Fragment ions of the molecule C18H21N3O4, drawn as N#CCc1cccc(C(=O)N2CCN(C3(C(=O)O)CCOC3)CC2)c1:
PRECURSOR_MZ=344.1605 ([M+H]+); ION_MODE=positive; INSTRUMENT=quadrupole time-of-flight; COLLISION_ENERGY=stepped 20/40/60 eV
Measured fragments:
89.040 / 15 <C7H5+>, 116.051 / 58 <C8H6N+>, 144.046 / 97 <C9H6NO+>, 155.119 / 13 <C8H15N2O+>, 213.103 / 8 <C13H13N2O+>, 298.156 / 43 <C17H20N3O2+>, 344.161 / 100 <C18H22N3O4+>
CCS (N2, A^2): 179.7
